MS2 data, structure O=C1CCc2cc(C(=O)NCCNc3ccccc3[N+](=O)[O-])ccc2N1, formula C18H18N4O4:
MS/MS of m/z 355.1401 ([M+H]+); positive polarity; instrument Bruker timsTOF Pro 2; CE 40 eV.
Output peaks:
mass | Intensity
--- | ---
118.0657 | 0.06
146.0602 | 0.09
174.0554 | 1.00
217.0974 | 0.20
